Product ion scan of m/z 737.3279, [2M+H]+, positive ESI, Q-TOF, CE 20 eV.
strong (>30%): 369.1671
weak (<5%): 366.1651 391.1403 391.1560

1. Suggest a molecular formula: C18H20N6O3
2. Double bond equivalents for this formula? 12
3. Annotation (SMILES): n1(C)c(N2CCC(NC(=O)c3ncc4ccccn34)C2)cc(=O)n(C)c1=O
